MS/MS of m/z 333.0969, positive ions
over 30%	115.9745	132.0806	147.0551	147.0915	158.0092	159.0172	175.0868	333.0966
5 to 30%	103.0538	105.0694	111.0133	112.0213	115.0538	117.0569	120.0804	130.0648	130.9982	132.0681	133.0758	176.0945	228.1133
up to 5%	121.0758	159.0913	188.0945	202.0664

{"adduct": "[M]+", "candidate_formulas": "C16H19N3OS2 (+1.5 ppm), C14H24NO2PS2 (-3.5 ppm), C15H15N3O6 (+4.1 ppm); 36 CHNOPSFCl formulas within 5 ppm", "formula": "C16H19N3OS2", "precursor_ion": "C16H19N3OS2+", "rdbe": "9", "groups": "lactam, aniline nitrogen, thioether, benzene ring, thiazole", "smiles": "CSCc1cnc(CNc2ccc3c(c2)CCCC(=O)N3)s1", "instrument": "Orbitrap ID-X", "collision_energy": "NCE 20/30/60 merged"}
